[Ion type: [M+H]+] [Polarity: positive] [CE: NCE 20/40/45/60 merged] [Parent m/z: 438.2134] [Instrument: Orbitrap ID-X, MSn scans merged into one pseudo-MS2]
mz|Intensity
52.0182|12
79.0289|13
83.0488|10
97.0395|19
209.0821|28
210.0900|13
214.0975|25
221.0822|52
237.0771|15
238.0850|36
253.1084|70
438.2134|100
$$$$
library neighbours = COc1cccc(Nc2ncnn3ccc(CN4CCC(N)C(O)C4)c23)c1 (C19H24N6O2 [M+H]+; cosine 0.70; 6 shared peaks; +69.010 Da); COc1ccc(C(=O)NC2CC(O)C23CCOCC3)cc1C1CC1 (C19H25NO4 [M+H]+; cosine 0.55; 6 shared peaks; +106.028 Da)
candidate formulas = C23H27N5O4 (-0.4 ppm), C19H31F3N3O3P (+1.4 ppm), C13H28ClF4N9O (+4.5 ppm); 58 CHNOPSFCl formulas within 5 ppm
formula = C23H27N5O4
fragments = 253.1084 C14H13N4O+, 237.0771 C13H9N4O+, 221.0822 C13H9N4+, 210.0900 C12H10N4+, 209.0821 C12H9N4+, 97.0395 C4H5N2O+, 79.0289 C4H3N2+, 52.0182 C3H2N+
smiles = COc1ccc(-c2nc3cnccn3c2NCCC(=O)N2CCC3(CC2)OCCO3)cc1
name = 1-{1,4-DIOXA-8-AZASPIRO[4.5]DECAN-8-YL}-3-{[2-(4-METHOXYPHENYL)IMIDAZO[1,2-A]PYRAZIN-3-YL]AMINO}PROPAN-1-ONE
